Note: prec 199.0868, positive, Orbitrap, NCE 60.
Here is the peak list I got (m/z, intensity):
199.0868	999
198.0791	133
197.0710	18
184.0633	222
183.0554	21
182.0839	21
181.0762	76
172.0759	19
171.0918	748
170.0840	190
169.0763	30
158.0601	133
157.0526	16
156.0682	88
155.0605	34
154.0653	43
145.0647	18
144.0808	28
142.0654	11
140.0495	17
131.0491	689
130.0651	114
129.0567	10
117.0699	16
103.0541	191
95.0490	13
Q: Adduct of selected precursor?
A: [M+H]+
Q: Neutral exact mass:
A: 198.0793
Q: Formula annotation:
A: C12H10N2O
Q: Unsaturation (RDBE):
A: 9
Q: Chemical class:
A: Alkaloids and derivatives / Harmala alkaloids
Q: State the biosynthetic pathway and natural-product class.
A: Alkaloids > Tryptophan alkaloids
Q: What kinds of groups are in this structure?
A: benzene ring, pyridine, indole
Q: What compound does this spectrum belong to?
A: Harmol
Q: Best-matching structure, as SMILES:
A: Cc1[nH]ccc2c1[nH]c1cc(=O)ccc12
